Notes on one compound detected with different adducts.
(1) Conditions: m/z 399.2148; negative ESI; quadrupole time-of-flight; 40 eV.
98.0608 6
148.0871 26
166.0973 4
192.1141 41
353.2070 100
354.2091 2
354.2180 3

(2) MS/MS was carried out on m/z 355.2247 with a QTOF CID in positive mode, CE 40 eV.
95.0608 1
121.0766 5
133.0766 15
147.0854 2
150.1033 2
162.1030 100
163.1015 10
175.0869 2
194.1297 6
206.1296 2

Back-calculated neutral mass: 354.2166 from 399.2148 as [M+HCOO]-; 354.2174 from 355.2247 as [M+H]+.
FORMULA	C19H26N6O
FRAGMENTS	from the [M+HCOO]- precursor, 353.2070 C19H25N6O-; 192.1141 C10H14N3O-; 166.0973 C8H12N3O-; 148.0871 C8H10N3-; 98.0608 C5H8NO-
SMILES	Cc1cc(NCC2CCC(=O)N(C)C2c2cnn(C)c2)nc(C2CC2)n1
